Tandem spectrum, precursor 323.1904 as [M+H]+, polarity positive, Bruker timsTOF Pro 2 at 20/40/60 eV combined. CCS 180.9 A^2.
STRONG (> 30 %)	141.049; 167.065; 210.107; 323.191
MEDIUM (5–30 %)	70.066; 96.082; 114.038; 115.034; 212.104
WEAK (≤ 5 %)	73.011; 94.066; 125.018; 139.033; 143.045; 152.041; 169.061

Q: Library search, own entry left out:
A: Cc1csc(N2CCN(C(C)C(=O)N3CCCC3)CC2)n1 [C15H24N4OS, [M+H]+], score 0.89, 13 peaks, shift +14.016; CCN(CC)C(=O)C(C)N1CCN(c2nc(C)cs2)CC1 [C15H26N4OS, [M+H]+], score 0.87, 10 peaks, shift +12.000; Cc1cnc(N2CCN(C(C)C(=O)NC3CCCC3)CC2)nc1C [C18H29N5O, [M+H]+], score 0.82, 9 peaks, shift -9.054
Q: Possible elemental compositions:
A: C16H26N4OS (+1.2 ppm), C14H31N2O2PS (-3.9 ppm), C18H27ClN2O (+6.0 ppm); 22 CHNOPSFCl formulas within 10 ppm
Q: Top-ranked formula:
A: C16H26N4OS
Q: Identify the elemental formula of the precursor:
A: C16H27N4OS+
Q: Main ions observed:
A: 210.107 C10H16N3S+; 167.065 C8H11N2S+; 141.049 C6H9N2S+
Q: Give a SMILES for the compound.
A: Cc1csc(N2CCN(C(C)C(=O)N3CCCCC3)CC2)n1
